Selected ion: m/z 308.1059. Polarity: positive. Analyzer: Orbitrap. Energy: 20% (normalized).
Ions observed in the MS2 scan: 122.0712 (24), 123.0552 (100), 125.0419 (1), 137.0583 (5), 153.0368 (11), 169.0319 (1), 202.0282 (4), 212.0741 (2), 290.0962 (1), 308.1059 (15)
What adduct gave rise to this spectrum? [M+H]+
Molecular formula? C14H17N3O3S
Can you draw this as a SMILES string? Cc1ccc(C)c(S(=O)(=O)NCCn2ncccc2=O)c1
